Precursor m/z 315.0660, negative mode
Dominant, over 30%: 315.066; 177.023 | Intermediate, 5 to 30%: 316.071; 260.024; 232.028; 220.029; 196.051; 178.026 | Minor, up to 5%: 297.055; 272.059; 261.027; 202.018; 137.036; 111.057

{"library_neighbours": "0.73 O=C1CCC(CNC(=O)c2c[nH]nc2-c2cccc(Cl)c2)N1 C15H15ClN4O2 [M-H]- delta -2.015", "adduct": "[M-H]-", "candidate_formulas": "C15H13ClN4O2 (+1.8 ppm), C9H17FN2O7S (-2.4 ppm), C17H13FO5 (-4.5 ppm), C8H10ClFN10O (+6.7 ppm), C11H19F2O4PS (+7.3 ppm); 76 CHNOPSFCl formulas within 10 ppm", "formula": "C15H13ClN4O2", "fragments": "260.024 C12H7ClN3O2-; 232.028 C11H7ClN3O-; 220.029 C10H7ClN3O-; 196.051 C11H6N3O-; 177.023 C9H6ClN2-", "smiles": "C#CCNC(=O)CNC(=O)c1c[nH]nc1-c1cccc(Cl)c1", "name": "2-{[3-(3-chlorophenyl)-1H-pyrazol-4-yl]formamido}-N-(prop-2-yn-1-yl)acetamide", "instrument": "Bruker timsTOF Pro 2", "collision_energy": "20 eV", "ccs": "174.8"}
